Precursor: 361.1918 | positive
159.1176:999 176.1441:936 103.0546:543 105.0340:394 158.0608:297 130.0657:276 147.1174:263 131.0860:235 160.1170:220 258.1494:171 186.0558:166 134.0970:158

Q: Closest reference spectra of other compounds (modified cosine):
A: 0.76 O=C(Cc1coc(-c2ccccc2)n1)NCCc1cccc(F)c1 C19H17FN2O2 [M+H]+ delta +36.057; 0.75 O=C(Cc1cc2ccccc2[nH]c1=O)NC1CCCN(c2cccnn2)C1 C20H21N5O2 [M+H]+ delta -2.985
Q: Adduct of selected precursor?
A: [M+H]+
Q: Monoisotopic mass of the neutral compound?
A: 360.1838
Q: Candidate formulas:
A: C16H29F4O2P (+1.1 ppm), C23H24N2O2 (+2.1 ppm), C20H25F5 (-8.7 ppm); 58 CHNOPSFCl formulas within 10 ppm
Q: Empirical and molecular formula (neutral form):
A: C23H24N2O2
Q: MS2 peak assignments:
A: 176.1441 C12H18N+; 159.1176 C12H15+; 103.0546 C8H7+
Q: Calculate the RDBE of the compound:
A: 13
Q: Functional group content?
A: amide, benzene ring
Q: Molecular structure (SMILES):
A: O=C(Cc1coc(-c2ccccc2)n1)N1CCc2c(cccc2C(C)C)C1
Q: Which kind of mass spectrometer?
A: Bruker timsTOF Pro 2
Q: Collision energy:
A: 40 eV
Q: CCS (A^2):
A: 196.6
